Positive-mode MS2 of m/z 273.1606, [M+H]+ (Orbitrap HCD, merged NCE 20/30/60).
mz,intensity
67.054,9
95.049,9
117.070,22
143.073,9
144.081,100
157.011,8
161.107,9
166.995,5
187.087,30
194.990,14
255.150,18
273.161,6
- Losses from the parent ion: H2O (water) to 255.150
- Neutral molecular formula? C16H20N2O2
- Identify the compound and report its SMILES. O=C(NCCc1ccc2[nH]ccc2c1)C1(O)CCCC1
